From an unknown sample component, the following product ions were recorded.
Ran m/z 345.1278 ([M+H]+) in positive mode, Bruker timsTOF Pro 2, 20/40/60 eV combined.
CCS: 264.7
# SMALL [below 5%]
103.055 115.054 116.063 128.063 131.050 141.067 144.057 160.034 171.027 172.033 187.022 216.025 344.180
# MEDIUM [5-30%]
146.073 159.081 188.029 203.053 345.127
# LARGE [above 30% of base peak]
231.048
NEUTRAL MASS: 344.1195
PRECURSOR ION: C18H21N2O3S+
FRAGMENTS: 231.048 C13H11O2S+; 203.053 C12H11OS+; 188.029 C11H8OS+
FORMULA: C18H20N2O3S
RDBE: 10
GROUPS: amide; methoxy; benzene ring; thiophene
SMILES: CNC(=O)C1CN(C(=O)c2cc(-c3ccc(OC)cc3)c(C)s2)C1
NAME: 1-[4-(4-methoxyphenyl)-5-methylthiophene-2-carbonyl]-N-methylazetidine-3-carboxamide
